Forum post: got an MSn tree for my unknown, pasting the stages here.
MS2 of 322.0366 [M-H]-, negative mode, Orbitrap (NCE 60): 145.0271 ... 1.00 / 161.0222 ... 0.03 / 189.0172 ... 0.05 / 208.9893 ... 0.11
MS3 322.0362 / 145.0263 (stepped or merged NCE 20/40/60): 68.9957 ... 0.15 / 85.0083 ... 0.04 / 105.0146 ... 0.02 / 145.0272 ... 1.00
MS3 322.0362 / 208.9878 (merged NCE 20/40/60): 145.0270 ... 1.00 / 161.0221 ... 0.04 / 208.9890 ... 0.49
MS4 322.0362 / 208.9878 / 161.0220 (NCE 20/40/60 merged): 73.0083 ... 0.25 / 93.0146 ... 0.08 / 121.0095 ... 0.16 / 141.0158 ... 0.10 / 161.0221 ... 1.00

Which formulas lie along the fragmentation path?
C12H11F3NO4S-, minus C5H7NO4S gives C7H4F3-
FORMULA	C12H12F3NO4S
SMILES	O=C(O)C1CCCN1S(=O)(=O)c1cccc(C(F)(F)F)c1
